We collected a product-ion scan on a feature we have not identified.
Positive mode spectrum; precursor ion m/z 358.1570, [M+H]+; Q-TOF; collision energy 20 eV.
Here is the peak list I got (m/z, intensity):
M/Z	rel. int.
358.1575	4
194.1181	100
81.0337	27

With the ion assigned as [M+H]+, the free molecule has mass 358.1570 - 1.0073 = 357.1497.
Elemental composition C19H20FN3O3 (+2.4 ppm, RDBE 11), picked from 68 formulas within 10 ppm.
Top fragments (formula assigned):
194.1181 C11H16NO2+, loss of C8H5FN2O
81.0337 C5H5O+, loss of C14H16FN3O2
Annotated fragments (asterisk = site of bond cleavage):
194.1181 *CN(Cc1ccco1)CC1CCCO1
81.0337 *Cc1ccco1
Note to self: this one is Fc1ccccc1-c1noc(CN(Cc2ccco2)CC2CCCO2)n1, C19H20FN3O3.
